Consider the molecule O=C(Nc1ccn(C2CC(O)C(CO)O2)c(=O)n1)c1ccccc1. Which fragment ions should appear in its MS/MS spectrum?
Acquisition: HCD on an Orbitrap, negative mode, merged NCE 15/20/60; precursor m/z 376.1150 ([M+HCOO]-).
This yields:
# m/z,Abundance
330.1082,1000
287.1022,204
214.0610,22
197.0714,124
169.0400,22
91.0295,132
66.0343,74
44.9976,124
41.9980,281
